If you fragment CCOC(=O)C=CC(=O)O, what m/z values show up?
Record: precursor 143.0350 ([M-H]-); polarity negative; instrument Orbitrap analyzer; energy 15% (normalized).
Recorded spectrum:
43.019 → 5 <C2H3O->
55.018 → 2 <C3H3O->
71.013 → 100 <C3H3O2->
71.050 → 8 <C4H7O->
81.034 → 3 <C5H5O->
84.021 → 6 <C4H4O2->
99.045 → 7 <C5H7O2->
143.034 → 29 <C6H7O4->
